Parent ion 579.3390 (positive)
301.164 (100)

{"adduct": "[2M+Na]+", "formula": "C14H22N4O2", "instrument": "Bruker timsTOF Pro 2", "collision_energy": "20/40/60 eV combined", "ccs": "245.8"}
